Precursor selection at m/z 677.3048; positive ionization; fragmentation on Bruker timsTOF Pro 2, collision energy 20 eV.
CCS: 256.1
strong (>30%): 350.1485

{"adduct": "[2M+Na]+", "neutral_mass": "327.1583", "formula": "C18H21N3O3"}
